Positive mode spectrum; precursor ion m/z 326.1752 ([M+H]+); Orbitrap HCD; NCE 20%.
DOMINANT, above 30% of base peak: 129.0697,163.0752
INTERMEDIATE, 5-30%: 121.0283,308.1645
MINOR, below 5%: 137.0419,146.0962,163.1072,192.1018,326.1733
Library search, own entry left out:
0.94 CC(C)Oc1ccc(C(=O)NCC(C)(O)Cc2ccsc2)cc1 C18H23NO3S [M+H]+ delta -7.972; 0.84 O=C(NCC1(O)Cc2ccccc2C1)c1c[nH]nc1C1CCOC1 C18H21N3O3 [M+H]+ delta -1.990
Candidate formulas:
C20H23NO3 (+0.4 ppm), C18H25F2NS (+1.1 ppm), C14H29Cl2N3O (-2.6 ppm); 15 CHNOPSFCl formulas within 5 ppm
Give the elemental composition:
C20H23NO3
Candidate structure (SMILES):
c1cc(OC(C)C)ccc1C(=O)NCC1(O)Cc2ccccc2C1
